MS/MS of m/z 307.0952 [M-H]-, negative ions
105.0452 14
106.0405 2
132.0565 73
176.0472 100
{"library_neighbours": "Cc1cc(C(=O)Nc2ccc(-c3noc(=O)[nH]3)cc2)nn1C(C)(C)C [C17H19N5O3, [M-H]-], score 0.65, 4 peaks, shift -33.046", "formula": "C15H12N6O2", "rdbe": "13", "groups": "ester, benzene ring, pyridine, imidazole", "smiles": "Cn1cnc2cc(C(=O)OCc3ccc4[nH]nnc4c3)cnc21", "instrument": "Bruker timsTOF Pro 2", "collision_energy": "20/40/60 eV combined", "ccs": "194.2"}
